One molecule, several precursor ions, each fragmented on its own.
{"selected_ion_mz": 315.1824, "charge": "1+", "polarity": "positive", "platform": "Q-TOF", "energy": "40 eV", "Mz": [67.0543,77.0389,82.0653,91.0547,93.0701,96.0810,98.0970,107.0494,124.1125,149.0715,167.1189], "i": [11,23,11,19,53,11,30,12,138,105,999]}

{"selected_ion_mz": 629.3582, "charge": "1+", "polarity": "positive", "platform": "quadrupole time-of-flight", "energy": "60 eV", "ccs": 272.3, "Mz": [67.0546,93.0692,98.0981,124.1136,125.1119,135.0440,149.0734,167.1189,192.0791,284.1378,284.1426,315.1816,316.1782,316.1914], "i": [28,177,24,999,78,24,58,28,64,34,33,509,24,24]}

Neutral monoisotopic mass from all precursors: 314.1751 from 315.1824 as [M+H]+; 314.1755 from 629.3582 as [2M+H]+.
{"formula": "C17H22N4O2", "fragments": "from the [2M+H]+ precursor, 315.1816 C17H23N4O2+; 284.1378 C16H18N3O2+; 124.1136 C8H14N+; 93.0692 C7H9+", "smiles": "COc1ccc(-c2nnc(NC3CC4CCC(C3)N4C)o2)cc1", "name": "N-[5-(4-methoxyphenyl)-1,3,4-oxadiazol-2-yl]-8-methyl-8-azabicyclo[3.2.1]octan-3-amine"}
